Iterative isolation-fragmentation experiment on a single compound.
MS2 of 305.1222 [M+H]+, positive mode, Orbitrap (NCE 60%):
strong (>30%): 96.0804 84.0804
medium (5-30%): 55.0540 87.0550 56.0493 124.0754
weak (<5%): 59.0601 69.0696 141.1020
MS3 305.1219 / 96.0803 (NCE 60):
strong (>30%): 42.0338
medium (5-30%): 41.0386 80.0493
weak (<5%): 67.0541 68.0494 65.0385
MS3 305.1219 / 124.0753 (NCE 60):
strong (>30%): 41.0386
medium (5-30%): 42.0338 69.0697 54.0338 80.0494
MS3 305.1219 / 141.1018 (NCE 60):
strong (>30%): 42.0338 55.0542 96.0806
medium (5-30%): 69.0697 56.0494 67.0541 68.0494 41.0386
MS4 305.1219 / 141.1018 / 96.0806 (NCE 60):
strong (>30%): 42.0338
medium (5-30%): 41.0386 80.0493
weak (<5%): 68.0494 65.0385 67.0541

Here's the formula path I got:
C12H16F3N4O2+, minus C6H6F3N3O2 gives C6H10N+
C12H16F3N4O2+, minus C5H6F3N3O gives C7H10NO+
C12H16F3N4O2+, minus C5H3F3N2O gives C7H13N2O+, minus CH3NO gives C6H10N+
Formula:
C12H15F3N4O2
Can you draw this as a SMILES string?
NC(=O)CN1CCC(Oc2nccc(C(F)(F)F)n2)CC1
